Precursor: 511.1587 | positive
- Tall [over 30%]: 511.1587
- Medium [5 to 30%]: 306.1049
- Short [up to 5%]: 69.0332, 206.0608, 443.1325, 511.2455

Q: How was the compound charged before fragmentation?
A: [M+H]+
Q: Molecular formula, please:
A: C26H21F3N4O4
Q: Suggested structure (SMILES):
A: O=C(Nc1cc(Oc2cc(F)c(NC(=O)C3(C(=O)Nc4ccc(F)cc4)CC3)cc2F)ccn1)C1CC1
Q: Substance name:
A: Altiratinib
Q: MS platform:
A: Orbitrap ID-X
Q: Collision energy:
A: NCE 20
